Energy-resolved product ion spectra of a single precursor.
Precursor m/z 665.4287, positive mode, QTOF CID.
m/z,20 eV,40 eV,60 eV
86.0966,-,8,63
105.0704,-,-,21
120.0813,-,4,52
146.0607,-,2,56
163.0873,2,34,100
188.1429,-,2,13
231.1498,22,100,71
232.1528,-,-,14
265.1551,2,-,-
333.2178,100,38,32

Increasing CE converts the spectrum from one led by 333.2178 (C19H29N2O3+) to one led by 163.0873 (C9H11N2O+).
1. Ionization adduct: [2M+H]+
2. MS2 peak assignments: 333.2178 C19H29N2O3+, 231.1498 C14H19N2O+, 188.1429 C13H18N+, 163.0873 C9H11N2O+, 146.0607 C9H8NO+, 120.0813 C8H10N+, 105.0704 C8H9+, 86.0966 C5H12N+
3. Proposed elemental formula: C19H28N2O3
4. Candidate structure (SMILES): CC(NC(=O)NCc1ccc(COC2CCOCC2)cc1)C1CC1
5. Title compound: 3-(1-cyclopropylethyl)-1-({4-[(oxan-4-yloxy)methyl]phenyl}methyl)urea
